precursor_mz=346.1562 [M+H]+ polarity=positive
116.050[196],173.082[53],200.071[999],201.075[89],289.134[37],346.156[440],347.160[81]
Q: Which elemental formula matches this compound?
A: C21H19N3O2
Q: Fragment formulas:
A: 200.071 C12H10NO2+, 173.082 C11H11NO+, 116.050 C8H6N+
Q: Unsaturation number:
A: 14
Q: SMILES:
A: COc1ccccc1-c1c[nH]cc1C(=O)N(C)Cc1ccc(C#N)cc1
Q: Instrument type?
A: Bruker timsTOF Pro 2
Q: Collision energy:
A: 20 eV
Q: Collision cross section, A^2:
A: 186.8
